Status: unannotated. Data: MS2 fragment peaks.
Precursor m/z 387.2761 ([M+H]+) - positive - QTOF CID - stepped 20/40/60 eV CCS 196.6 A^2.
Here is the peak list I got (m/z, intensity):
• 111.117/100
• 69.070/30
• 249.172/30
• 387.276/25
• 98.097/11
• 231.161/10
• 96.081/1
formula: C22H34N4O2
smiles: CC(=O)N(Cc1cncnc1)C1CCCN(C(=O)C(C)(C)C2CCCC2)CC1
